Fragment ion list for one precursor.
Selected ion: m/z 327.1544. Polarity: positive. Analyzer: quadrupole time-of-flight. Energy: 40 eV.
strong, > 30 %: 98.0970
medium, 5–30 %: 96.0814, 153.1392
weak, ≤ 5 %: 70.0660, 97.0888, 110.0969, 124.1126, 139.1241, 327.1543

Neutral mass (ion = [M+H]+): 327.1544 - 1.0073 = 326.1471 Da.
43 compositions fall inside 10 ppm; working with C16H23FN2O2S (+2.1 ppm; RDBE 6).
Candidate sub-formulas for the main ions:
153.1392 C9H17N2+, loss of C7H7FO2S
98.0970 C6H12N+, loss of C10H12FNO2S
97.0888 C6H11N+, loss of C10H13FNO2S
96.0814 C6H10N+, loss of C10H14FNO2S
Result: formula C16H23FN2O2S, SMILES Cc1cc(F)ccc1S(=O)(=O)N1CC2CCCCN2CC1C
